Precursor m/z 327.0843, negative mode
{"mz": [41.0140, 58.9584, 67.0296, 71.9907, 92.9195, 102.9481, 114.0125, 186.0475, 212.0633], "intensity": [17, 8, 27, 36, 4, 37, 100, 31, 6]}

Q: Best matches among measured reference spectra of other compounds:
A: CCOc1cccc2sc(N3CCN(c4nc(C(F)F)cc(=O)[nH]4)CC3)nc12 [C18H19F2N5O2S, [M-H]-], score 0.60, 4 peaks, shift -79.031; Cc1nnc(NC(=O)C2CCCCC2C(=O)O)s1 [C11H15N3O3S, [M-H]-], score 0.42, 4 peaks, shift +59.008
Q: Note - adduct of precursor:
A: [M-H]-
Q: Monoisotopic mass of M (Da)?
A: 328.0918
Q: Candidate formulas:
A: C12H14F2N6OS (-0.6 ppm), C16H19Cl2FN2 (+2.0 ppm), C7H17F4N4O4P (-2.4 ppm), C9H21ClN6OS2 (+2.7 ppm); 39 CHNOPSFCl formulas within 5 ppm
Q: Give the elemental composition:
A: C12H14F2N6OS
Q: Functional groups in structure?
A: piperazine; pyrimidine
Q: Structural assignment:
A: Cc1nsc(N2CCN(c3nc(C(F)F)cc(=O)[nH]3)CC2)n1
Q: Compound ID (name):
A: 6-(difluoromethyl)-2-[4-(3-methyl-1,2,4-thiadiazol-5-yl)piperazin-1-yl]-3,4-dihydropyrimidin-4-one
Q: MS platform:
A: Orbitrap ID-X
Q: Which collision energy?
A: 60% (normalized)
